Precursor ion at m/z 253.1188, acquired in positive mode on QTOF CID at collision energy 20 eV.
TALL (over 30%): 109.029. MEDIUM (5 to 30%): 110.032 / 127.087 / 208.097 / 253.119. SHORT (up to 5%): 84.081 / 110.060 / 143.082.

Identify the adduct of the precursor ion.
[M+H]+
MONOISOTOPIC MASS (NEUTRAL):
252.1110
Which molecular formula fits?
C12H16N2O4
Product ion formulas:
208.097 C11H14NO3+, 127.087 C6H11N2O+, 109.029 C6H5O2+, 84.081 C5H10N+
What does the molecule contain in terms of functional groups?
amide; alcohol; piperidine; furan
Proposed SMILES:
Cc1occc1C(=O)N1CCCC(O)(C(N)=O)C1
